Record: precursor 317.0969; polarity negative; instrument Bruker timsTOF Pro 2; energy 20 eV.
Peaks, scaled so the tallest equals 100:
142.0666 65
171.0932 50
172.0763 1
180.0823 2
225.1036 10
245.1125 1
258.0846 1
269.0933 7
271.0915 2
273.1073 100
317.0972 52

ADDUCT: [M-H]-
FORMULA: C16H18N2O3S
FRAGMENTS: 273.1073 C15H17N2OS-, 269.0933 C15H13N2O3-, 225.1036 C14H13N2O-, 171.0932 C11H11N2-, 142.0666 C10H8N-
NEUTRAL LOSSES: CO2 (carbon dioxide) to 273.1073, CH4S (methanethiol) to 269.0933
SMILES: CSCCC(NC(=O)c1cc(C)nc2ccccc12)C(=O)O
